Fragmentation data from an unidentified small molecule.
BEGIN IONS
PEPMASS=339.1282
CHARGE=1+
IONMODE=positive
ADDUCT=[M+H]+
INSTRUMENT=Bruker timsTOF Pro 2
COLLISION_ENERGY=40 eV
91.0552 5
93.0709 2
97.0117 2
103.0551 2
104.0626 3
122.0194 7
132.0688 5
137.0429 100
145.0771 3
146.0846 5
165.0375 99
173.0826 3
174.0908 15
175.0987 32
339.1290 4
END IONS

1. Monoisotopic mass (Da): 338.1201
2. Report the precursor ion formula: C18H19N4OS+
3. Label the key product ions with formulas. 175.0987 C9H11N4+; 165.0375 C9H9OS+; 137.0429 C8H9S+; 122.0194 C7H6S+; 91.0552 C7H7+
4. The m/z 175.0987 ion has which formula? C9H11N4+
5. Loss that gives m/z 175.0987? C9H8OS
6. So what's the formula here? C18H18N4OS
7. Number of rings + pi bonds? 12
8. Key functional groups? amide; thioether; benzene ring; pyridine; pyrazole
9. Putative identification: 2-methyl-N-[4-methyl-3-(pyridin-4-yl)-1H-pyrazol-5-yl]-5-(methylsulfanyl)benzamide
10. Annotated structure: CSc1ccc(C)c(C(=O)Nc2[nH]nc(-c3ccncc3)c2C)c1
